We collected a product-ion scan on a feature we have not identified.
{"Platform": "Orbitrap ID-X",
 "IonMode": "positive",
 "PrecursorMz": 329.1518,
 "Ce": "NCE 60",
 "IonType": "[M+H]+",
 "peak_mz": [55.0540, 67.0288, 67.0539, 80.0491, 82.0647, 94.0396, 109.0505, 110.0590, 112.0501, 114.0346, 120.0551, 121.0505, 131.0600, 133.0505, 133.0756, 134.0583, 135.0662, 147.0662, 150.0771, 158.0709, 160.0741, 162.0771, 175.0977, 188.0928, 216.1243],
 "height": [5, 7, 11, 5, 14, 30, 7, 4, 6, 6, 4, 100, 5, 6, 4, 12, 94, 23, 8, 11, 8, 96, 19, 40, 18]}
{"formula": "C16H17FN6O", "smiles": "Cc1nnc2c(N3CCC(COc4ccc(F)cn4)C3)nccn12"}
